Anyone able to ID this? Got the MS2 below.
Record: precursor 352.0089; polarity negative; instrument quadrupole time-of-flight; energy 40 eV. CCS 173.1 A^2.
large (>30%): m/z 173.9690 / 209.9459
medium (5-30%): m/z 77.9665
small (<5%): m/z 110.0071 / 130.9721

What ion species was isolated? [M-H]-
MONOISOTOPIC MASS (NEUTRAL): 353.0158
Q: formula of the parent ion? C12H15ClNO5S2-
Fragment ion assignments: 209.9459 C5H5ClNO2S2-; 173.9690 C5H4NO2S2-; 77.9665 NO2S-
Which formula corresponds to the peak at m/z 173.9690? C5H4NO2S2-
The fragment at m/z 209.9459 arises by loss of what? C7H10O3
Deduce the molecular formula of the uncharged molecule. C12H16ClNO5S2
Proposed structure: Cc1cc(S(=O)(=O)NCC2(C(=O)O)CCOCC2)sc1Cl
Name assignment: 4-[(5-chloro-4-methylthiophene-2-sulfonamido)methyl]oxane-4-carboxylic acid
